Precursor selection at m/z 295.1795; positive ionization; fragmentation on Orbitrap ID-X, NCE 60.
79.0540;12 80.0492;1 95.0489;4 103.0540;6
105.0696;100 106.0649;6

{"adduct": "[M+H]+", "neutral_mass": "294.1732", "candidate_formulas": "C14H22F4N2 (+1.1 ppm), C11H26N4O3S (-1.1 ppm), C9H20F2N8O (-2.0 ppm), C19H22N2O (-3.4 ppm), C11H24ClFN6 (-4.3 ppm); 8 CHNOPSFCl formulas within 5 ppm", "formula": "C19H22N2O", "precursor_ion": "C19H23N2O+", "smiles": "C1CC1N(Cc1ccccc1C)C(=O)c1[nH]ccc1C1CC1", "name": "N,3-dicyclopropyl-N-[(2-methylphenyl)methyl]-1H-pyrrole-2-carboxamide"}
